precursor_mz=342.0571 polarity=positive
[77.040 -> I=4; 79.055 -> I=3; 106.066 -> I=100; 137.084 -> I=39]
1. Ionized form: [M+H]+
2. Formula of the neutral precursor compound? C15H16ClNO4S
3. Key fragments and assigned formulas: 137.084 C8H11NO+; 106.066 C7H8N+; 77.040 C6H5+
4. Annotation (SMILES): COc1ccc(Cl)cc1S(=O)(=O)N(CCO)c1ccccc1
5. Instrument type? Bruker timsTOF Pro 2
6. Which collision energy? 20/40/60 eV combined
7. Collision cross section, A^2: 166.3
